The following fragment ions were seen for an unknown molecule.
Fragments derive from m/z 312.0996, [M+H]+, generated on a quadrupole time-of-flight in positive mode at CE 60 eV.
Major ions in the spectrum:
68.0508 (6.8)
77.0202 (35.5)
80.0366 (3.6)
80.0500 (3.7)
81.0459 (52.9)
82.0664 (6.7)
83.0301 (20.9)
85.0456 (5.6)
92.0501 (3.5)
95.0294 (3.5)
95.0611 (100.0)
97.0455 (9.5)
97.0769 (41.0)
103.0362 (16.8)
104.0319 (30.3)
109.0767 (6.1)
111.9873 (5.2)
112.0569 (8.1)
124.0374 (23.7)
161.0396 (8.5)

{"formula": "C11H16F3N3O2S", "rdbe": "4", "smiles": "Cc1cnn(C)c1S(=O)(=O)N1CC(C)(CC(F)(F)F)C1", "name": "1,4-dimethyl-5-{[3-methyl-3-(2,2,2-trifluoroethyl)azetidin-1-yl]sulfonyl}-1H-pyrazole"}
